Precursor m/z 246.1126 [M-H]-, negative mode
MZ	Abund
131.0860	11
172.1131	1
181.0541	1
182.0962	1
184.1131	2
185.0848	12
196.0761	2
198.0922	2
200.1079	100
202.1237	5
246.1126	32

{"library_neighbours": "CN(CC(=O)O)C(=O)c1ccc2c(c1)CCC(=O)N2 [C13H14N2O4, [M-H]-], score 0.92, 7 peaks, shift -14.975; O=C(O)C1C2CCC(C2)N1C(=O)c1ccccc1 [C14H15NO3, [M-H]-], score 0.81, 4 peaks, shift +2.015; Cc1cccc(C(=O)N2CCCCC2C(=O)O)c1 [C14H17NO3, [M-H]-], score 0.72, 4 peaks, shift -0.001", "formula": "C14H17NO3", "precursor_ion": "C14H16NO3-", "name": "2-[N-methyl-1-(5,6,7,8-tetrahydronaphthalen-2-yl)formamido]acetic acid", "smiles": "CN(CC(=O)O)C(=O)c1ccc2c(c1)CCCC2", "instrument": "Bruker timsTOF Pro 2", "collision_energy": "20/40/60 eV combined", "ccs": "178.8"}
